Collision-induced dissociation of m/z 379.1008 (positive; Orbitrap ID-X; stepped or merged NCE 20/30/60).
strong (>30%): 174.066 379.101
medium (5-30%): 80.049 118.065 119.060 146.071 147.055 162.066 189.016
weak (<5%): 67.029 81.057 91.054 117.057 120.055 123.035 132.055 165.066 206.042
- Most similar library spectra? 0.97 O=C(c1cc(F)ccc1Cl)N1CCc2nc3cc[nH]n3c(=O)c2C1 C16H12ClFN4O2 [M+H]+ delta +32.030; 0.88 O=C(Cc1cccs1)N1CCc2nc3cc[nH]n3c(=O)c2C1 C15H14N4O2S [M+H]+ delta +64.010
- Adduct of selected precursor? [M+H]+
- Neutral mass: 378.0940
- What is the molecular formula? C17H13F3N4O3
- Assigned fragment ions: 189.016 C8H4F3O2+, 174.066 C9H8N3O+, 162.066 C8H8N3O+, 146.071 C8H8N3+, 118.065 C8H8N+
- Annotation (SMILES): O=C(c1cccc(OC(F)(F)F)c1)N1CCc2nc3cc[nH]n3c(=O)c2C1
